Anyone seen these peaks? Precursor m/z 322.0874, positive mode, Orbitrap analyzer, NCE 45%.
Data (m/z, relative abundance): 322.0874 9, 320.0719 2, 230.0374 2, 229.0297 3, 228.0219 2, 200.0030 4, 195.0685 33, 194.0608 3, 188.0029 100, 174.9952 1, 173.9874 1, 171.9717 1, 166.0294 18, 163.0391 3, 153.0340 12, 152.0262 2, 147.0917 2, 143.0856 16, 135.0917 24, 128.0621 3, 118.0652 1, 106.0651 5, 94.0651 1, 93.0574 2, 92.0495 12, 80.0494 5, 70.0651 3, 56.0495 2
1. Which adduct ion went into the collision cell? [M+H]+
2. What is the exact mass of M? 321.0800
3. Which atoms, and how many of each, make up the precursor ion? C16H18Cl2N3+
4. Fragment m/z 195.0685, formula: C10H12ClN2+
5. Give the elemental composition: C16H17Cl2N3
6. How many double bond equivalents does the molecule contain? 9
7. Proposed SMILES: Clc1cccc(N2CCN(Cc3ccncc3)CC2)c1Cl
